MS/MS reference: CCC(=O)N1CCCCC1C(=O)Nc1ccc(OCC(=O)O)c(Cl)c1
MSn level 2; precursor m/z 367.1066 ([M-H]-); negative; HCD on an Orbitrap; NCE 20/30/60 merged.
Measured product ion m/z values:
132.0085	6
140.9981	13
142.0058	4
167.9850	100
231.1133	4
252.0665	3
253.0743	5
308.0929	54
309.1007	85
311.0799	6
323.1166	11
367.1064	18
